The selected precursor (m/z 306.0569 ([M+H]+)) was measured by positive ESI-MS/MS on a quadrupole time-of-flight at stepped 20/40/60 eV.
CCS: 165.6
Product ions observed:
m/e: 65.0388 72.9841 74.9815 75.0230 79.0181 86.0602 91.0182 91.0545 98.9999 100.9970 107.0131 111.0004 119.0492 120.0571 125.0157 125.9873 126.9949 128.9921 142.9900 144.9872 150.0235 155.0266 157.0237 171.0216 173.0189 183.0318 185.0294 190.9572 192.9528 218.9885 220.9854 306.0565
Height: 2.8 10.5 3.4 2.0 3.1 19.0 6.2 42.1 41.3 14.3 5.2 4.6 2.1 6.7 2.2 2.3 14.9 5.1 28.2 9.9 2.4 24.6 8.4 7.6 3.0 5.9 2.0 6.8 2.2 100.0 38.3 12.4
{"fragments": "218.9885 C8H8ClO3S+; 98.9999 C5H4Cl+; 91.0545 C7H7+", "formula": "C12H16ClNO4S", "rdbe": "5", "smiles": "CCOc1cc(S(=O)(=O)N2CCOCC2)ccc1Cl"}
